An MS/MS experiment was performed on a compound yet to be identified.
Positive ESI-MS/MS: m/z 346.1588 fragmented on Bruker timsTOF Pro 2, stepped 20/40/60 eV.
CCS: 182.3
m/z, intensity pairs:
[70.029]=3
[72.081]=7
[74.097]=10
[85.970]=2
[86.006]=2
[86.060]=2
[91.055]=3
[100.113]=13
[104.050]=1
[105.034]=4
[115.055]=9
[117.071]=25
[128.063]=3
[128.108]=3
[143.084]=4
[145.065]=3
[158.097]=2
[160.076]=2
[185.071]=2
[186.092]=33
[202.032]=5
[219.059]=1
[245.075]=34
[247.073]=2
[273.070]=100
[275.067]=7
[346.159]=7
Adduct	[M+H]+
Neutral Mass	345.1511
Precursor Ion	C18H24N3O2S+
Fragments	273.070 C14H13N2O2S+; 245.075 C13H13N2OS+; 202.032 C11H8NOS+; 100.113 C6H14N+; 74.097 C4H12N+; 72.081 C4H10N+
Formula	C18H23N3O2S
Rdbe	9
Groups	amide; thioether; benzene ring; pyrimidine
Smiles	Cc1c(-c2ccccc2)[nH]c(SC(C)C(=O)N(C)C(C)C)nc1=O
